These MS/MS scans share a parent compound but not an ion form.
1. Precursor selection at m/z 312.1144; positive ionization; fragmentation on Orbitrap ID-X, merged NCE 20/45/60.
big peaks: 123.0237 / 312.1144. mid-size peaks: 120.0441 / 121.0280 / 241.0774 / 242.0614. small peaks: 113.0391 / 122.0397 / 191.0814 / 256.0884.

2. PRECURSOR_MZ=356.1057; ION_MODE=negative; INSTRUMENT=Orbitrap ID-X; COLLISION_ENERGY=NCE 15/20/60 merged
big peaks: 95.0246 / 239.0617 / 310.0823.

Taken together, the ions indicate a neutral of 311.1071 from 312.1144 as [M+H]+, 311.1075 from 356.1057 as [M+HCOO]-.
1. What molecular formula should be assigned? C17H14FN3O2
2. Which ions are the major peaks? from the [M+H]+ precursor, 123.0237 C7H4FO+; 120.0441 C7H6NO+
3. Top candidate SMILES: CCc1nnc(-c2ccc(NC(=O)c3ccc(F)cc3)cc2)o1
